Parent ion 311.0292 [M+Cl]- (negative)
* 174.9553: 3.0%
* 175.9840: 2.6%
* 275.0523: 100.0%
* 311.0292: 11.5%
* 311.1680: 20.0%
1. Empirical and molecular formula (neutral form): C10H16N2O3S2
2. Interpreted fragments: 275.0523 C10H15N2O3S2-
3. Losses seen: ClH (hydrogen chloride) to 275.0523
4. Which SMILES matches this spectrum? CCC(C)NC(=O)c1cc(S(N)(=O)=O)c(C)s1
5. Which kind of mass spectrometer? Orbitrap ID-X
6. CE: NCE 15%
